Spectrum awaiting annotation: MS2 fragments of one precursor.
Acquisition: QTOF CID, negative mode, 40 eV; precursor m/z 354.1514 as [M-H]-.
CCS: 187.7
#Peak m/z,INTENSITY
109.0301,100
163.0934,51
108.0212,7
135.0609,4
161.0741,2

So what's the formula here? C21H22FNO3
Inferred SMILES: O=C(NCC1COc2ccccc2O1)C1(c2cccc(F)c2)CCCC1
Best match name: N-[(2,3-dihydro-1,4-benzodioxin-2-yl)methyl]-1-(3-fluorophenyl)cyclopentane-1-carboxamide
